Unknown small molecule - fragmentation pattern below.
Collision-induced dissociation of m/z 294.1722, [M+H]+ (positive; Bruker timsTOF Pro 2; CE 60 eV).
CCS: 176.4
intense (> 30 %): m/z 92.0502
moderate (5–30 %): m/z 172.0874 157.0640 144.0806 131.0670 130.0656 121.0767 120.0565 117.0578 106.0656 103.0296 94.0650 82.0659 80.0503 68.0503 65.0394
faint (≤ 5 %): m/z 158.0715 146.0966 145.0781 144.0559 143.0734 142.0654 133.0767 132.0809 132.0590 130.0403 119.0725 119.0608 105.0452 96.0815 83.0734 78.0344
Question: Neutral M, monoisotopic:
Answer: 293.1640
Question: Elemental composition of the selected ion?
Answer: C17H20N5+
Question: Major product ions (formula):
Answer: 172.0874 C10H10N3+, 121.0767 C7H9N2+, 117.0578 C8H7N+, 103.0296 C6H3N2+, 94.0650 C6H8N+, 92.0502 C6H6N+, 82.0659 C5H8N+, 68.0503 C4H6N+
Question: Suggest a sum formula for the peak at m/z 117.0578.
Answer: C8H7N+
Question: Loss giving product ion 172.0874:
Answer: C7H10N2
Question: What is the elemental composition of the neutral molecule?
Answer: C17H19N5
Question: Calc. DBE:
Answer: 11
Question: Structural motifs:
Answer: tertiary amine; nitrile; pyridine; piperidine
Question: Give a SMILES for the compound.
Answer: N#Cc1cccnc1NC1CCN(Cc2ccccn2)CC1
